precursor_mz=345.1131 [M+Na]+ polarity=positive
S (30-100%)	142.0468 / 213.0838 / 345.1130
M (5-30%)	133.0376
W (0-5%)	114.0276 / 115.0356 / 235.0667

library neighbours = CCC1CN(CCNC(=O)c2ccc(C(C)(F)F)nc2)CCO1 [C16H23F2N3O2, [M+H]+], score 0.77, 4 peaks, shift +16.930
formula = C15H16F2N4O2
smiles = CN(CC(=O)Nc1cc(F)cc(F)c1)Cc1noc(C2CC2)n1
instrument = Bruker timsTOF Pro 2
collision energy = 20/40/60 eV combined
ccs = 186.2
